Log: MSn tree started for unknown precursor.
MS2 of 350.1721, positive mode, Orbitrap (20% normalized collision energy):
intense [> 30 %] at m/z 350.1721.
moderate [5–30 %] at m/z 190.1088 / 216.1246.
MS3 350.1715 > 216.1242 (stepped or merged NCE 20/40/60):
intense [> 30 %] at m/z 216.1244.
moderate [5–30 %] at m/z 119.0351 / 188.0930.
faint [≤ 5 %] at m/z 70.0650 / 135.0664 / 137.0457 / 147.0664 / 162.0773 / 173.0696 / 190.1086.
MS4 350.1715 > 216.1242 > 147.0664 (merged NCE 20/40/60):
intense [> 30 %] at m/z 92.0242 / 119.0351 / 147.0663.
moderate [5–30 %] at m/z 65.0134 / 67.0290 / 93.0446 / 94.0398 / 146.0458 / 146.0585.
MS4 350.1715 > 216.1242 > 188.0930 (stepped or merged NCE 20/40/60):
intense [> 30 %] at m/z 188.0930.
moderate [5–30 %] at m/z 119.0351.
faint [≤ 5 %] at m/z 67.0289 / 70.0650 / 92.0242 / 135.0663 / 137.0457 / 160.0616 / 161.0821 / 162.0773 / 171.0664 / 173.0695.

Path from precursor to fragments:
C18H20N7O+ -(C7H6N2O)-> C11H14N5+ -(C4H7N)-> C7H7N4+
C18H20N7O+ -(C7H6N2O)-> C11H14N5+ -(C2H4)-> C9H10N5+
1. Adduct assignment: [M+H]+
2. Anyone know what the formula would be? C18H19N7O
3. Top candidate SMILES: CCn1cnc2c(N3CCN(c4nc5ccccc5o4)CC3)ncnc21
